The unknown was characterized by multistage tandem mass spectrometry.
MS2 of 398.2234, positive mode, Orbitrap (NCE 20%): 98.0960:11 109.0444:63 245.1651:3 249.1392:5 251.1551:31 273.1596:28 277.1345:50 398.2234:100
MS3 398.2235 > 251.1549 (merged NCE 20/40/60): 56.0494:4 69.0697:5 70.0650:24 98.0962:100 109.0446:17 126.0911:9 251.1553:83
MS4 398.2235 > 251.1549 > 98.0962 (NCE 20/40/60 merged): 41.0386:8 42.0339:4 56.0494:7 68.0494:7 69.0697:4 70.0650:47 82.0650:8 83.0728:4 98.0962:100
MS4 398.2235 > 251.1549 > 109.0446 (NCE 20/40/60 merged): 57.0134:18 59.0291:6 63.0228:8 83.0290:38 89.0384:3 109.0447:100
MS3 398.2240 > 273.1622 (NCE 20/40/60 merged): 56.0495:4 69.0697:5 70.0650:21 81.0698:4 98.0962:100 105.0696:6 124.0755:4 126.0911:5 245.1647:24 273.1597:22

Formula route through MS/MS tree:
C23H29FN3O2+ -(C9H9NO)-> C14H20FN2O+ -(C8H8FNO)-> C6H12N+
C23H29FN3O2+ -(C9H9NO)-> C14H20FN2O+ -(C7H14N2O)-> C7H6F+
Question: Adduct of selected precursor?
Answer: [M+H]+
Question: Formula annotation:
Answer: C23H28FN3O2
Question: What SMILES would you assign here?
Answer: C1CCN(C(=O)NCCc2ccccc2)CC1(C)C(=O)NCc1ccc(F)cc1
Question: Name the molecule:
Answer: N3-[(4-FLUOROPHENYL)METHYL]-3-METHYL-N1-(2-PHENYLETHYL)PIPERIDINE-1,3-DICARBOXAMIDE
